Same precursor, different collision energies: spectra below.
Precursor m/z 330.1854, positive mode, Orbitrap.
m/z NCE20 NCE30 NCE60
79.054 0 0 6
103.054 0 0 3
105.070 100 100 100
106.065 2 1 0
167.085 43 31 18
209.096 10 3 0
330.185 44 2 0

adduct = [M+H]+
fragments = 209.096 C15H13O+; 167.085 C13H11+; 105.070 C8H9+
formula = C23H23NO
smiles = O=C(CC(c1ccccc1)c1ccccc1)NCc1ccc(C)cc1
